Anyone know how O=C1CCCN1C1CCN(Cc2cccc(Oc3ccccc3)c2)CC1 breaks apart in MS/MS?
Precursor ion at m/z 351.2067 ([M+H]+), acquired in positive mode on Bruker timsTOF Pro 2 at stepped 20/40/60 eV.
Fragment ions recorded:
77.0391:22 = C6H5+
82.0655:43 = C5H8N+
115.0546:55 = C9H7+
124.0761:36 = C7H10NO+
127.0549:41 = C10H7+
128.0619:38 = C10H8+
129.0701:61 = C10H9+
152.1074:36 = C9H14NO+
153.0705:121 = C12H9+
154.0779:73 = C12H10+
155.0861:144 = C12H11+
165.0706:135 = C13H9+
168.0576:149 = C12H8O+
181.0653:49 = C13H9O+
182.0730:73 = C13H10O+
183.0815:999 = C13H11O+
266.1542:65 = C18H20NO+
351.2079:992 = C22H27N2O2+
CCS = 188.3
